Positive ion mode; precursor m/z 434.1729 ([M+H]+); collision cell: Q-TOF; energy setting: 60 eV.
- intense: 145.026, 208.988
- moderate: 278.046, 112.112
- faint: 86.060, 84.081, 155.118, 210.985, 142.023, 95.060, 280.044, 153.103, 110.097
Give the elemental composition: C19H26F3N3O3S
Tentative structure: c1(C(F)(F)F)ccccc1S(=O)(=O)N1CCCC1C(=O)NC(C)CN1CCCC1
